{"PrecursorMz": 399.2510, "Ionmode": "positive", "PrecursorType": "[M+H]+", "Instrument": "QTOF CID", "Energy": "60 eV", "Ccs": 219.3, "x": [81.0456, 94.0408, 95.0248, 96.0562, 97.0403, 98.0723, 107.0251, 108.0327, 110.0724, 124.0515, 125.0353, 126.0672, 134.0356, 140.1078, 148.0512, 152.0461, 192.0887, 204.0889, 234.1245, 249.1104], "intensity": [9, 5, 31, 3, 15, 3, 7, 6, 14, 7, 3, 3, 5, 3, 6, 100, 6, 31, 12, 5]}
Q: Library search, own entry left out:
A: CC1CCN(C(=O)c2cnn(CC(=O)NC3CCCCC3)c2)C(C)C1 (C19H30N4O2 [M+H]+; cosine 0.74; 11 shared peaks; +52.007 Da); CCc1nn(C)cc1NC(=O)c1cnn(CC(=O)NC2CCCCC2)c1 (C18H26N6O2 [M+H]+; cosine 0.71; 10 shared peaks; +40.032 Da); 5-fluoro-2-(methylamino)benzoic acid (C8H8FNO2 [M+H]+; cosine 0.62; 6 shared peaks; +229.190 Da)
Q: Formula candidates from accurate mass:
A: C21H30N6O2 (+1.8 ppm), C16H31ClN10 (+3.9 ppm), C20H34N2O6 (+5.1 ppm), C16H28F2N10 (-7.3 ppm); 53 CHNOPSFCl formulas within 10 ppm
Q: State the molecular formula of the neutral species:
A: C21H30N6O2
Q: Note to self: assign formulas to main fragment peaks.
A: 234.1245 C12H16N3O2+, 204.0889 C9H10N5O+, 152.0461 C6H6N3O2+, 110.0724 C5H8N3+, 107.0251 C5H3N2O+, 97.0403 C4H5N2O+, 95.0248 C4H3N2O+, 81.0456 C4H5N2+
Q: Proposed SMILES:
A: Cc1c(NC(=O)c2cnn(CC(=O)NC3CCCCC3)c2)cnn1C1CCCC1
